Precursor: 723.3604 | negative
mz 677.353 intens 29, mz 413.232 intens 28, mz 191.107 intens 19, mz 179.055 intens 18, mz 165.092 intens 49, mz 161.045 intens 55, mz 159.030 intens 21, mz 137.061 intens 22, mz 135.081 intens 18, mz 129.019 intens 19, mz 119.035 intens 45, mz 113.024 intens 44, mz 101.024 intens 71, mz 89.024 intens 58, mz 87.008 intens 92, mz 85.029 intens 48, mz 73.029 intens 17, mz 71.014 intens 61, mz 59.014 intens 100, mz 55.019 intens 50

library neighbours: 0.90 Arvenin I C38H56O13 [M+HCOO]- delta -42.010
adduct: [M+HCOO]-
formula: C36H54O12
fragments: 165.092 C10H13O2-; 161.045 C6H9O5-; 101.024 C4H5O3-; 89.024 C3H5O3-; 87.008 C3H3O3-; 71.014 C3H3O2-; 59.014 C2H3O2-; 55.019 C3H3O-
diagnostic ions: 113.024 = hexuronic-acid or hexose ring fragment, 59.014 = acetate or sugar cross-ring ion
rdbe: 10
np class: Terpenoids; Triterpenoids
smiles: CC(C)(O)C=CC(=O)C(C)(O)C1C(O)CC2(C)C3CC=C4C(CC(OC5OC(CO)C(O)C(O)C5O)C(=O)C4(C)C)C3(C)C(=O)CC12C
name: arvenin III
reported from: Picrorhiza kurrooa, Bryonia cretica
instrument: Orbitrap ID-X, MSn scans merged into one pseudo-MS2
collision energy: merged NCE 20/30/40/60
